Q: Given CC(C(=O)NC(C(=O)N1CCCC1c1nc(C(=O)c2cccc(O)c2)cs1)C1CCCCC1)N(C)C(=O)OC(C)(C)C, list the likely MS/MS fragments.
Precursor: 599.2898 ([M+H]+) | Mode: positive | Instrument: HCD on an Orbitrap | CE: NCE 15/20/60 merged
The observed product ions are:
peak_list = [(58.065, 192), (70.065, 899), (95.085, 55), (102.055, 21), (111.985, 67), (112.112, 186), (129.996, 363), (206.027, 216), (225.160, 25), (269.150, 46), (275.085, 999), (499.238, 25)]
